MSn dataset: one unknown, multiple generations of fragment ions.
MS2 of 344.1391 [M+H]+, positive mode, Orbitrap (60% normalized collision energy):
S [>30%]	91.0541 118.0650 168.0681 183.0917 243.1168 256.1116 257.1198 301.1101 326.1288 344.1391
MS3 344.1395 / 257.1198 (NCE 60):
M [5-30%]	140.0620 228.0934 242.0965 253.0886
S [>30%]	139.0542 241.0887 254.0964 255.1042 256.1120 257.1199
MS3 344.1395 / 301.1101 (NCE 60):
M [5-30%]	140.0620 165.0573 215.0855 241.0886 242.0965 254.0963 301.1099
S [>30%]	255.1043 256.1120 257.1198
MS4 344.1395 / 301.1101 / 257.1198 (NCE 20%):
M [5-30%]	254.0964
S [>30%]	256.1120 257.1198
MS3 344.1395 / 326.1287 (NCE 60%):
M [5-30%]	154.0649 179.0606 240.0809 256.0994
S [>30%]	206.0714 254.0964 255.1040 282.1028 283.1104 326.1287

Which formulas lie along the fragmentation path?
C21H18N3O2+, minus CH3N2 gives C20H15NO2+, minus CO2 gives C19H15N+
C21H18N3O2+, minus H2O gives C21H16N3O+
What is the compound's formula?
C21H17N3O2
SMILES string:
Cc1ccc(-c2cc(C(=O)O)c3c(-c4ccc(C)cc4)[nH]nc3n2)cc1
